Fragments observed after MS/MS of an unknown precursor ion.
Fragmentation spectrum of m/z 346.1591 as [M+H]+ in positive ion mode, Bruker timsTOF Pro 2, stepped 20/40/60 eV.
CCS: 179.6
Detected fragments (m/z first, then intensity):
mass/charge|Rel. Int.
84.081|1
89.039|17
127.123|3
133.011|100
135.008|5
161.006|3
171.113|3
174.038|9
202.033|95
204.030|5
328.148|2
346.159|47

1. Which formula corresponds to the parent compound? C18H23N3O2S
2. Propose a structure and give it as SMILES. C1N(C(=O)c2sc(C)nc2-c2ccccc2)CCC1(O)CN(C)C
